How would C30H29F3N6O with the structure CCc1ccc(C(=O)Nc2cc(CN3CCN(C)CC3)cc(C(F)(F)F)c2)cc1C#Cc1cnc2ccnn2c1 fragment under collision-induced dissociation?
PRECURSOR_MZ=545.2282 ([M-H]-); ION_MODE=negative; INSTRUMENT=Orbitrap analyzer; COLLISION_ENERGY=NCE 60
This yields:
**HIGH (above 30% of base peak)** 200.032; 245.095; 246.103; 445.127; 446.137
**MID (5-30%)** 160.037; 227.043; 277.086
